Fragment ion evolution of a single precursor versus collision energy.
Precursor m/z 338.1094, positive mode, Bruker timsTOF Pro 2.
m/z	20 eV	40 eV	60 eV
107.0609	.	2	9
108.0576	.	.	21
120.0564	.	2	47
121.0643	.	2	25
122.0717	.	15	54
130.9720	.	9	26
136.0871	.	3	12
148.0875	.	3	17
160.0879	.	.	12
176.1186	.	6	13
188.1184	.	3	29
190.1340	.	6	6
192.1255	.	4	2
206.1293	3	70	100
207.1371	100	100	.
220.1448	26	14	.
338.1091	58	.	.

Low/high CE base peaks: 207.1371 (C11H17N3O+) / 206.1293 (C11H16N3O+).
1. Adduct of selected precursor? [M+H]+
2. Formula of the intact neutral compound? C16H20ClN3OS
3. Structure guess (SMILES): OCC1CCN(c2ccc(NCc3sccc3Cl)nc2)CC1
